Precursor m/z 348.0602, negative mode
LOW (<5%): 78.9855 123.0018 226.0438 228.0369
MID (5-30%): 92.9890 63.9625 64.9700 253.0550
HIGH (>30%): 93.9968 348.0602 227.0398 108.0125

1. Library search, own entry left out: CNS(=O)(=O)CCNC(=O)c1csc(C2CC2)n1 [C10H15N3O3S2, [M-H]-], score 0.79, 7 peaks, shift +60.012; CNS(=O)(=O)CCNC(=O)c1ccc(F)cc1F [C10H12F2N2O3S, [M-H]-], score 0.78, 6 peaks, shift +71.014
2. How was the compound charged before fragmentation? [M-H]-
3. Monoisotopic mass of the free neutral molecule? 349.0667
4. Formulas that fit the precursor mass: C15H21Cl2NO2S (+1.3 ppm), C14H15N5O2S2 (+2.2 ppm), C10H21ClNO8P (-5.3 ppm); 107 CHNOPSFCl formulas within 10 ppm
5. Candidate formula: C14H15N5O2S2
6. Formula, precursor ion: C14H14N5O2S2-
7. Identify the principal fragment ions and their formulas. 227.0398 C11H7N4S-, 108.0125 C2H6NO2S-, 93.9968 CH4NO2S-, 92.9890 CH3NO2S-, 63.9625 O2S-
8. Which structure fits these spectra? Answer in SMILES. CNS(=O)(=O)CCNc1nc(-c2ccccn2)nc2sccc12
9. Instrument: Bruker timsTOF Pro 2
10. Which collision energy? stepped 20/40/60 eV
11. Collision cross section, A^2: 179.6
